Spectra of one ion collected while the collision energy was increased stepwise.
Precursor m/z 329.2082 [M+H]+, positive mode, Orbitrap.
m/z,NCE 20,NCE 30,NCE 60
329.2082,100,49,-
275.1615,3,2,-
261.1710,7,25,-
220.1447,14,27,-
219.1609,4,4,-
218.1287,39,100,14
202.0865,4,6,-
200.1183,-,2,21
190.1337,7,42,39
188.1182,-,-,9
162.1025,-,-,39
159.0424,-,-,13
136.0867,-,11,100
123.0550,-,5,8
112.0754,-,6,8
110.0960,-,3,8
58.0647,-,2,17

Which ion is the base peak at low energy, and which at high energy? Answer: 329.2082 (C17H25N6O+) and 136.0867 (C7H10N3+), respectively.
Product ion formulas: 261.1710 C14H21N4O+, 220.1447 C12H18N3O+, 218.1287 C12H16N3O+, 200.1183 C12H14N3+, 190.1337 C11H16N3+, 162.1025 C9H12N3+, 136.0867 C7H10N3+, 58.0647 C3H8N+. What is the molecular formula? C17H24N6O. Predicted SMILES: Cc1cc(C)nc(N2CCC(C(=O)NCCn3cccn3)CC2)n1. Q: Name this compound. 1-(4,6-dimethyl-2-pyrimidinyl)-N-[2-(1H-pyrazol-1-yl)ethyl]-4-piperidinecarboxamide.
